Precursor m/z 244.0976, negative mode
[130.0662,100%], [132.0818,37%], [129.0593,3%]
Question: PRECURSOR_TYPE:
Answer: [M-H]-
Question: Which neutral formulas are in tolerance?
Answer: C12H17F2NS (-0.4 ppm), C14H15NO3 (-1.3 ppm), C9H16ClN5O (+2.2 ppm), C6H17ClFN5O2 (-2.5 ppm), C7H12FN7O2 (+5.0 ppm); 12 CHNOPSFCl formulas within 10 ppm
Question: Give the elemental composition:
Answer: C14H15NO3
Question: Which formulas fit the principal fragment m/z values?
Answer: 132.0818 C9H10N-, 130.0662 C9H8N-
Question: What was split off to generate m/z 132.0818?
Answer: C5H4O3
Question: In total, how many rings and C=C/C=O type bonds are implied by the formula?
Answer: 8
Question: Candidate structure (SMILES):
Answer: Cc1ccc2c(c1)N(C(=O)C1(C(=O)O)CC1)CC2
Question: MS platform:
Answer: Bruker timsTOF Pro 2
Question: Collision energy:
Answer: 40 eV
Question: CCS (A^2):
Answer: 229.9
